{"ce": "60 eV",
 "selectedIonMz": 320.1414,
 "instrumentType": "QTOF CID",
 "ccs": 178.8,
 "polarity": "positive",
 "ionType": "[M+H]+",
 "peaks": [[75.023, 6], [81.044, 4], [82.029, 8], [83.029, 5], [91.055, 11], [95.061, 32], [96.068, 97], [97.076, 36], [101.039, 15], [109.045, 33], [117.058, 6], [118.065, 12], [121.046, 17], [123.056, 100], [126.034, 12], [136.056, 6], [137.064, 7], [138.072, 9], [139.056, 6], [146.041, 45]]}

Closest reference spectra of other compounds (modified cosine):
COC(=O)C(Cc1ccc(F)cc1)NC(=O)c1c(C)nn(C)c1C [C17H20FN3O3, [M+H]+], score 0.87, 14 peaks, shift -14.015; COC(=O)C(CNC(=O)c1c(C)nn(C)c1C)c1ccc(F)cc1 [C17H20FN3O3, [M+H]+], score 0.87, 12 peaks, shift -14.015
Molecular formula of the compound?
C16H18FN3O3
Q: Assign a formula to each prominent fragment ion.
146.041 C9H5FN+, 109.045 C7H6F+, 97.076 C5H9N2+, 96.068 C5H8N2+, 95.061 C5H7N2+
Q: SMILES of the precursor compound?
COC(=O)C(Cc1ccc(F)cc1)NC(=O)c1cnn(C)c1C
